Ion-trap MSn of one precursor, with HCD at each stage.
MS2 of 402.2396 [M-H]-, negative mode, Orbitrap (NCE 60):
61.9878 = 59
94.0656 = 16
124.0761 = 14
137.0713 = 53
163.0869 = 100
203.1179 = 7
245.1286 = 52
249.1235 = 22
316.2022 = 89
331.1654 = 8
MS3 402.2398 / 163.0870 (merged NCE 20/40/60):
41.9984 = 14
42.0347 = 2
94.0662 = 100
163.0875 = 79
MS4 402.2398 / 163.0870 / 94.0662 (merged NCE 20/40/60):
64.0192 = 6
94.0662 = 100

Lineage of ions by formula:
C22H32N3O4-, minus C13H21NO3 gives C9H11N2O-, minus C3H3NO gives C6H8N-
{"formula": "C22H33N3O4", "smiles": "Cc1[nH]c(C(=O)N2CCC(CC(=O)N3CCCC3)CC2)c(C)c1C(=O)OC(C)C", "name": "PROPAN-2-YL 2,4-DIMETHYL-5-{4-[2-OXO-2-(PYRROLIDIN-1-YL)ETHYL]PIPERIDINE-1-CARBONYL}-1H-PYRROLE-3-CARBOXYLATE"}
